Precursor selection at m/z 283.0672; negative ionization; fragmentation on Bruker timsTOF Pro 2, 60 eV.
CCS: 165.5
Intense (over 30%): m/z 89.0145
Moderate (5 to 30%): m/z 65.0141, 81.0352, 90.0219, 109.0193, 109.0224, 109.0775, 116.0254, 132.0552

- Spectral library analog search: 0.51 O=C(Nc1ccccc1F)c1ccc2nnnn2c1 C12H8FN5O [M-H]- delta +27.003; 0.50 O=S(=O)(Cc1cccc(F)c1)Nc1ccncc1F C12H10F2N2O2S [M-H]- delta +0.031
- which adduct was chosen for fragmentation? [M-H]-
- exact_mass_neutral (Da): 284.0743
- What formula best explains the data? C11H13FN4O2S
- SMILES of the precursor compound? CC(C)n1cnc(S(=O)(=O)Nc2ncccc2F)c1
